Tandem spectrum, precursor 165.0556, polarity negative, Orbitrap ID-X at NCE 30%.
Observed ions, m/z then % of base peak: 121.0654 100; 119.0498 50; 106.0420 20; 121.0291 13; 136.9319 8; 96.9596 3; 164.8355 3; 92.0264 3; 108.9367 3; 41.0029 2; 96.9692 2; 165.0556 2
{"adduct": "[M-H]-", "formula": "C9H10O3", "smiles": "C(=O)(O)CCc1cccc(O)c1", "name": "3-(3-hydroxyphenyl)propanoic acid"}
